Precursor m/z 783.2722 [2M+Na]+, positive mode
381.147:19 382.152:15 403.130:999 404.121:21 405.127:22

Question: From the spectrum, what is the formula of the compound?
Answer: C18H24N2O5S
Question: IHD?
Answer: 8
Question: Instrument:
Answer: Bruker timsTOF Pro 2
Question: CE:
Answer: 40 eV
Question: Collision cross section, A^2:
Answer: 279.0
